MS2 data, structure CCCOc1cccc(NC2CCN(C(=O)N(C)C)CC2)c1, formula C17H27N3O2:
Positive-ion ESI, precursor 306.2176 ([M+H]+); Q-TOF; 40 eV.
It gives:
(72.045, 0.347)[C3H6NO+] (101.071, 0.035)[C4H9N2O+] (110.061, 0.296)[C6H8NO+] (120.045, 0.030)[C7H6NO+] (134.060, 0.041)[C8H8NO+]
(135.068, 0.082)[C8H9NO+] (135.081, 0.031)[C9H11O+] (148.076, 0.099)[C9H10NO+] (155.119, 0.036)[C8H15N2O+] (162.092, 0.153)[C10H12NO+]
(174.092, 0.025)[C11H12NO+] (177.116, 0.132)[C11H15NO+] (190.087, 0.047) (190.123, 0.171)[C12H16NO+] (191.083, 0.120)
(216.139, 0.024)[C14H18NO+] (232.135, 0.031)[C14H18NO2+] (233.129, 1.000)[C13H17N2O2+]
